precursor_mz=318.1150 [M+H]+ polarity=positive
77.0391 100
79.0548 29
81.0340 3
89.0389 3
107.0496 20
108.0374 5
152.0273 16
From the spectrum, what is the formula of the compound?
C14H17F2NO5
Anything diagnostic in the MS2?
77.0391 = phenyl
Structure, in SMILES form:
c1(CO)ccc(CN(C)C2COCC2O)c2c1OC(F)(F)O2
Instrument:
Bruker timsTOF Pro 2
CE:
60 eV
CCS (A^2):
170.0
